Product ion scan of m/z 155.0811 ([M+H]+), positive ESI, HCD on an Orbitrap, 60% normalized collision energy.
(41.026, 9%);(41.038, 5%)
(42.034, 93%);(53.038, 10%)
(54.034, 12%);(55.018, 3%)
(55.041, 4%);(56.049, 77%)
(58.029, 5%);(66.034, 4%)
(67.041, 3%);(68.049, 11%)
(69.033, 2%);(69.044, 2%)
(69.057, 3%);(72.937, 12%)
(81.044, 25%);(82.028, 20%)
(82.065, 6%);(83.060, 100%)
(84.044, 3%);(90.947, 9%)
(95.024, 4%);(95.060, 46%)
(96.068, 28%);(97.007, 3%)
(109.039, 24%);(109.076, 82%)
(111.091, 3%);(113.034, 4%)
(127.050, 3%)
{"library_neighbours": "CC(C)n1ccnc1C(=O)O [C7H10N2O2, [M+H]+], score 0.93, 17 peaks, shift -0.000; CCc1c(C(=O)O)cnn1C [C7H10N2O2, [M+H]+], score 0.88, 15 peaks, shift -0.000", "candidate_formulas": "C7H10N2O2 (-2.6 ppm)", "formula": "C7H10N2O2", "precursor_ion": "C7H11N2O2+", "fragments": "113.034 C4H5N2O2+; 109.076 C6H9N2+; 109.039 C5H5N2O+; 96.068 C5H8N2+; 95.060 C5H7N2+; 83.060 C4H7N2+; 81.044 C4H5N2+; 66.034 C4H4N+", "groups": "carboxylic acid, pyrazole", "smiles": "CCc1nn(C)cc1C(=O)O"}
